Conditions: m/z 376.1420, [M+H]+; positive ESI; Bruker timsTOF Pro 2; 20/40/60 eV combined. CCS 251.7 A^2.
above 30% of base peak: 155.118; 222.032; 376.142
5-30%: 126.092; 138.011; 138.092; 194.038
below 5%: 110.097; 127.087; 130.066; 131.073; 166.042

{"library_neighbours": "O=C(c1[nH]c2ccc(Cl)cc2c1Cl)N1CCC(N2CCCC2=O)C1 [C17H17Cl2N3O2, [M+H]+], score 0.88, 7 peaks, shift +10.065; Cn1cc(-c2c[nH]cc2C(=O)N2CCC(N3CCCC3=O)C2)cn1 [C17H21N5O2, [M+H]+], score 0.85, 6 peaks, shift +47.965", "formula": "C19H22ClN3O3", "smiles": "O=C(C1CCN(c2cccc(Cl)c2)C1=O)N1CCC(N2CCCC2=O)C1"}
